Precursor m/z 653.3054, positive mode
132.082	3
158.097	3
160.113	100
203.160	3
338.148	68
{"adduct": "[2M+Na]+", "formula": "C17H21N3O3", "precursor_ion": "C34H42N6NaO6+", "smiles": "CN(Cc1nc(C(=O)O)co1)C1CCCN(c2ccccc2)C1", "instrument": "Bruker timsTOF Pro 2", "collision_energy": "60 eV", "ccs": "253.0"}
